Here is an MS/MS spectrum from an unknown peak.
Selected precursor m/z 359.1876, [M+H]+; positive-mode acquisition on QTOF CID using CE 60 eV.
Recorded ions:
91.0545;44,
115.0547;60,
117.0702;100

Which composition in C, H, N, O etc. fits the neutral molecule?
C22H22N4O
Best-matching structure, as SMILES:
n12nc(CCCC)nc1c1ccccc1n(Cc1ccc(C=C)cc1)c2=O
